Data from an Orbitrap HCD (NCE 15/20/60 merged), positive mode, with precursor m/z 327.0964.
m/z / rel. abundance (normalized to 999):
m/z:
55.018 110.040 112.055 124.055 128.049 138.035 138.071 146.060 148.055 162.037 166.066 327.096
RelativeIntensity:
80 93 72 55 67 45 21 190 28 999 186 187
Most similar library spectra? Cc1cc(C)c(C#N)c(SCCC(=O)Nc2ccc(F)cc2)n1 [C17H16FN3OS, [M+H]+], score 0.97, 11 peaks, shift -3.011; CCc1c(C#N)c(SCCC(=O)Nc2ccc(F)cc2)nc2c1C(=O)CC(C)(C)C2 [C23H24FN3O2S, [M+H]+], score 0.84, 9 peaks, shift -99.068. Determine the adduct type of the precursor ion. [M+H]+. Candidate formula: C18H15FN2OS. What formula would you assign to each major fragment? 166.066 C9H9FNO+; 162.037 C9H8NS+; 146.060 C9H8NO+. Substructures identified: amide; thioether; benzene ring; pyridine; aryl fluoride. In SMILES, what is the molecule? O=C(CCSc1ccc2ccccc2n1)Nc1ccc(F)cc1.
